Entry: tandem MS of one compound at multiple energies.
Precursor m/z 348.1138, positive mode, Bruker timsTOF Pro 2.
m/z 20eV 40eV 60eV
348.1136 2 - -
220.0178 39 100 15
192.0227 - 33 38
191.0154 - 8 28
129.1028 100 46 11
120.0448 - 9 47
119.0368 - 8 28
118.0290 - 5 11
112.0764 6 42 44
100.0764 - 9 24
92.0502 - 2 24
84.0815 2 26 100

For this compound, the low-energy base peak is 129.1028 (C6H13N2O+) and the high-energy base peak is 84.0815 (C5H10N+).
Adduct: [M+H]+
Fragments: 220.0178 C9H6N3O2S+; 192.0227 C8H6N3OS+; 129.1028 C6H13N2O+; 120.0448 C7H6NO+; 118.0290 C7H4NO+; 112.0764 C6H10NO+; 100.0764 C5H10NO+; 92.0502 C6H6N+
Formula: C15H17N5O3S
Smiles: NC(=O)C1CCCN(C(=O)Nc2nnc(C=Cc3ccco3)s2)C1
